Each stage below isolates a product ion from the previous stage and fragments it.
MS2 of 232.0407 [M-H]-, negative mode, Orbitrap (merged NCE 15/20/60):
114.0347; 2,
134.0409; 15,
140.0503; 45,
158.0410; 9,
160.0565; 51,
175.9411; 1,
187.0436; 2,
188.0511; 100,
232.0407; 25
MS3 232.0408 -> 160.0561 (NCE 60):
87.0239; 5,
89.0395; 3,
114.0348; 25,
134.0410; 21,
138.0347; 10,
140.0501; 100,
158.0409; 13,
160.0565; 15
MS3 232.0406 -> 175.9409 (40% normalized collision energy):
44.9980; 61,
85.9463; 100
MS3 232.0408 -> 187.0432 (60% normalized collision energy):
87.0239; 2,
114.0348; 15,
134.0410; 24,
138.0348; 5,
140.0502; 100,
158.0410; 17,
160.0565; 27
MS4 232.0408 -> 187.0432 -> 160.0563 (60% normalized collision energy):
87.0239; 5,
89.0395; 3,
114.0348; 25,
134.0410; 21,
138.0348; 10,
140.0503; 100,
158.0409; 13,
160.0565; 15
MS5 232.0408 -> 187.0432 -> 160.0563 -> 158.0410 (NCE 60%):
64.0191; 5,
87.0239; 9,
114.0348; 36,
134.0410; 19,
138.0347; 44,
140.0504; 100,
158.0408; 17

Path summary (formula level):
C12H7FNO3- -(C2O3)-> C10H7FN-
C12H7FNO3- -(CHO2)-> C11H6FNO-
FORMULA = C12H8FNO3
NAME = 1-(3-fluorophenyl)-6-oxo-1,6-dihydropyridine-3-carboxylic acid
SMILES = O=C(O)c1ccc(=O)n(-c2cccc(F)c2)c1
